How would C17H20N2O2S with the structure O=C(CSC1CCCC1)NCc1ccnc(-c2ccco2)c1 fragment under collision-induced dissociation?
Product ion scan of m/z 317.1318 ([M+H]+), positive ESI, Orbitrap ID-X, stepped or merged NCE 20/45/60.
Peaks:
mz         height     ion
118.0650   36         C8H8N+
130.0651   24         C9H8N+
145.0759   40         C9H9N2+
146.0599   36         C9H8NO+
159.0677   135        C10H9NO+
172.0757   85
173.0710   556        C10H9N2O+
174.0788   74         C10H10N2O+
175.0866   67         C10H11N2O+
186.0550   76         C11H8NO2+
187.0865   27         C11H11N2O+
215.0817   103        C12H11N2O2+
249.0693   120        C12H13N2O2S+
317.1319   1000       C17H21N2O2S+
